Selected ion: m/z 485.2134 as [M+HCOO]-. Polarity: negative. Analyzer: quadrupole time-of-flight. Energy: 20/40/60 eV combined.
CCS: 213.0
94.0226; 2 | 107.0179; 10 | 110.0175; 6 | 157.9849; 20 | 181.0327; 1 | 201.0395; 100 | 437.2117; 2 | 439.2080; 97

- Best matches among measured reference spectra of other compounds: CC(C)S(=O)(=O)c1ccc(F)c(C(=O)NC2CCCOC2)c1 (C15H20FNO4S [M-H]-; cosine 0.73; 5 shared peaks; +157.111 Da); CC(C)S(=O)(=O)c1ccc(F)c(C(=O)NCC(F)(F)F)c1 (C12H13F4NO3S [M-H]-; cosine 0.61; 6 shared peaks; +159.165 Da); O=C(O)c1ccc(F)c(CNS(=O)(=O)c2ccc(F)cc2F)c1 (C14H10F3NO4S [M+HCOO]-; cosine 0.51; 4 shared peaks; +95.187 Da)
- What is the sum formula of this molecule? C22H33FN2O4S
- Compound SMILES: CC(C)S(=O)(=O)c1ccc(F)c(C(=O)NCC2(CN3CCOCC3)CCCCC2)c1
